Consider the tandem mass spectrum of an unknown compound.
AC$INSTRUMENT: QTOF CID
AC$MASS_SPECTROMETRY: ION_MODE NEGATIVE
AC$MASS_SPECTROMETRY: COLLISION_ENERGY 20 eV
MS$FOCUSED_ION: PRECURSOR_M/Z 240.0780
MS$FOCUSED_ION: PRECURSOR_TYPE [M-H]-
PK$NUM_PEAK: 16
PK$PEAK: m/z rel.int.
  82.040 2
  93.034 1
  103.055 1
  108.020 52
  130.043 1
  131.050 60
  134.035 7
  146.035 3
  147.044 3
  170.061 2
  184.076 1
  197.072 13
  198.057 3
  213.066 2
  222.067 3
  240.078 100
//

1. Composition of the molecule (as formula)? C13H11N3O2
2. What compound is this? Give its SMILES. O=C(Nc1cc[nH]n1)C1=Cc2ccccc2OC1
